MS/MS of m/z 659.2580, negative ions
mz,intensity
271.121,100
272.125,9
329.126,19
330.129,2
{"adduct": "[2M-H]-", "formula": "C16H18N4O4", "fragments": "271.121 C14H15N4O2-", "smiles": "O=C(O)COc1ccc(C(=O)N2CCCC2Cn2cncn2)cc1", "instrument": "Bruker timsTOF Pro 2", "collision_energy": "40 eV", "ccs": "246.9"}
